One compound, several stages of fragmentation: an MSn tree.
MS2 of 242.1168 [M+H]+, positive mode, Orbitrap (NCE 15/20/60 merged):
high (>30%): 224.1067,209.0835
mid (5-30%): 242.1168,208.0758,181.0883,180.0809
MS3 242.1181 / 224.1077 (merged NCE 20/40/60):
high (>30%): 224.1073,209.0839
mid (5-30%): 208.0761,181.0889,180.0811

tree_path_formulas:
C15H16NO2+, minus H2O gives C15H14NO+
- What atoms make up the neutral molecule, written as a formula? C15H15NO2
- What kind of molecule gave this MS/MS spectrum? Benzoic acids and derivatives
- Which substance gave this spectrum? mefenamic acid
- SMILES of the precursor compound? Cc1cccc(Nc2ccccc2C(=O)O)c1C
